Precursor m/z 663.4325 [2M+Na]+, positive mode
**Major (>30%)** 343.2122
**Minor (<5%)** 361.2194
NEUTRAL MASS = 320.2212
FORMULA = C17H28N4O2
PRECURSOR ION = C34H56N8NaO4+
INSTRUMENT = Bruker timsTOF Pro 2
COLLISION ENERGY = 60 eV
CCS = 269.4
